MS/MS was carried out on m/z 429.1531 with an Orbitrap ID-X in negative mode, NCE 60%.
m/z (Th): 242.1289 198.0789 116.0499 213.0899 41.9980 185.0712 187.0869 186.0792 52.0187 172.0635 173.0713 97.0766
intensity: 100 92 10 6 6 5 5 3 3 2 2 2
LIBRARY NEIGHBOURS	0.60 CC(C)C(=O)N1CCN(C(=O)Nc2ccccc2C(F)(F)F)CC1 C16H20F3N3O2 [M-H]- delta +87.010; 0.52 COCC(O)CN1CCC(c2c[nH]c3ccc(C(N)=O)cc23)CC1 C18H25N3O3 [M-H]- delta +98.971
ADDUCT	[M-H]-
FORMULA	C22H21F3N4O2
FRAGMENTS	242.1289 C14H16N3O-; 198.0789 C12H10N2O-; 187.0869 C11H11N2O-; 186.0792 C11H10N2O-; 185.0712 C11H9N2O-; 116.0499 C8H6N-; 52.0187 C3H2N-; 41.9980 CNO-
DIAGNOSTIC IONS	41.9980 = cyanate
GROUPS	lactam; urea; benzene ring; piperidine; trifluoromethyl
SMILES	Cc1cccc(C2=NC3(CCN(C(=O)Nc4ccccc4C(F)(F)F)CC3)NC2=O)c1
